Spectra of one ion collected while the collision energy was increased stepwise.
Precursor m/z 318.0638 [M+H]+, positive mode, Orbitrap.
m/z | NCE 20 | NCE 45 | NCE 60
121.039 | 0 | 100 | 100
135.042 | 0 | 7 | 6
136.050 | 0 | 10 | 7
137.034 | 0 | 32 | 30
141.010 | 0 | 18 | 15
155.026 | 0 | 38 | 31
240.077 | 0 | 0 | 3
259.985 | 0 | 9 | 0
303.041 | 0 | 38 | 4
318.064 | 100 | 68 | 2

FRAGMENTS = 303.041 C14H10ClN3O3+, 155.026 C8H8ClO+, 141.010 C7H6ClO+
FORMULA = C15H12ClN3O3
SMILES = c1cc(=O)[nH]cc1-c1noc(Cc2ccc(OC)c(Cl)c2)n1
NAME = 5-{5-[(3-CHLORO-4-METHOXYPHENYL)METHYL]-1,2,4-OXADIAZOL-3-YL}-1,2-DIHYDROPYRIDIN-2-ONE
